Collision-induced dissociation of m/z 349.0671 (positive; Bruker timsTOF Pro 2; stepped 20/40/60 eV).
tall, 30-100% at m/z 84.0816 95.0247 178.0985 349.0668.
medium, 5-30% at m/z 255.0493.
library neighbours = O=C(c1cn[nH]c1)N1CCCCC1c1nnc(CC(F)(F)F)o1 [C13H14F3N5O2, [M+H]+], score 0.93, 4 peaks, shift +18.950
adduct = [M+H]+
formula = C15H17BrN4O
fragments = 178.0985 C9H12N3O+; 95.0247 C4H3N2O+; 84.0816 C5H10N+
smiles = c1ccc(Br)cc1NC1CCCN(C(=O)c2cn[nH]c2)C1
